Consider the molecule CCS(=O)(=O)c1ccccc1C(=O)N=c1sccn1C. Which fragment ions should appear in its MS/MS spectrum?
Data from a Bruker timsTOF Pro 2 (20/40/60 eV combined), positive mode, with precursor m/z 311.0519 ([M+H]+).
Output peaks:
 Product m/z       Height
=========================
     76.0321         0.04
     97.0119         0.06
    104.0266         0.16
    113.0064         0.05
    151.9938         0.04
    168.9965         1.00
    197.0280         0.78
    311.0526         0.36
CCS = 162.0
